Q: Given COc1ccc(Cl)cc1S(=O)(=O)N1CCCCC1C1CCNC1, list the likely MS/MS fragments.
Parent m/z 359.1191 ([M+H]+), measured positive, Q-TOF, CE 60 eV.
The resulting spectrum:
MZ:77.039 abundance:37 annotation:C6H5+, MZ:82.065 abundance:18 annotation:C5H8N+, MZ:84.081 abundance:11 annotation:C5H10N+, MZ:96.081 abundance:22 annotation:C6H10N+, MZ:111.000 abundance:100 annotation:C6H4Cl+,
MZ:113.016 abundance:27 annotation:C6H6Cl+, MZ:125.987 abundance:13 annotation:C6H3ClO+, MZ:157.005 abundance:13
